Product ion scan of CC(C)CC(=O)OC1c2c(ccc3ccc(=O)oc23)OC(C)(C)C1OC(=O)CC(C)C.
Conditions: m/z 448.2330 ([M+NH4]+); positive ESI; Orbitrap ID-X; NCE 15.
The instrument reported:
strong (>30%): 329.1385
medium (5-30%): 245.0811
weak (<5%): 227.0708
